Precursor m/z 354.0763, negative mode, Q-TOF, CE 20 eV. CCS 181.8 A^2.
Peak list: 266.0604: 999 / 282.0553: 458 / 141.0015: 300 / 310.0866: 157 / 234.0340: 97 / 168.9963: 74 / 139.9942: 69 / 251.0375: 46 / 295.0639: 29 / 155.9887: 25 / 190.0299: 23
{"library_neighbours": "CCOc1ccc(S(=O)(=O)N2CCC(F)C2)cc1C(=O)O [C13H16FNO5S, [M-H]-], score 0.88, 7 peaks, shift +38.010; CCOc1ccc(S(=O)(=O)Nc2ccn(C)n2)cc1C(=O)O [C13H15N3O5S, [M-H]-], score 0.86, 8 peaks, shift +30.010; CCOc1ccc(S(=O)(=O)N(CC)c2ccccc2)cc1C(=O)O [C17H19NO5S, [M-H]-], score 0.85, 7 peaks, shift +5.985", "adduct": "[M-H]-", "formula": "C14H17N3O6S", "fragments": "310.0866 C13H16N3O4S-, 282.0553 C11H12N3O4S-, 266.0604 C11H12N3O3S-, 234.0340 C10H8N3O2S-, 168.9963 C7H5O3S-, 141.0015 C6H5O2S-", "smiles": "c1c(S(=O)(=O)Nc2cn(C)nc2OC)ccc(OCC)c1C(=O)O"}
